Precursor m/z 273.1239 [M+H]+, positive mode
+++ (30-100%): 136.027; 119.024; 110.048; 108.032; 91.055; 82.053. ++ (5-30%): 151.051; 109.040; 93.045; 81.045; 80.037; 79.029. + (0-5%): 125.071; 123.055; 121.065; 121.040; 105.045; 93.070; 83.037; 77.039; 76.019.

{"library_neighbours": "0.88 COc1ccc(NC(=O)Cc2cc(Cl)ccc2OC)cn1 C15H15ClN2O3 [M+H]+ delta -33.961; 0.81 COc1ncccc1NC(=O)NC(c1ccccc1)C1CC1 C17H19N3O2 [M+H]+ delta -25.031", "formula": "C15H16N2O3", "fragments": "151.051 C7H7N2O2+, 136.027 C6H4N2O2+, 119.024 C6H3N2O+, 110.048 C5H6N2O+, 109.040 C5H5N2O+, 108.032 C5H4N2O+, 91.055 C7H7+, 82.053 C4H6N2+", "rdbe": "9", "groups": "amide; methoxy; benzene ring; pyridine", "smiles": "COc1ccc(NC(=O)Cc2ccccc2OC)cn1", "instrument": "Bruker timsTOF Pro 2", "collision_energy": "60 eV", "ccs": "163.7"}
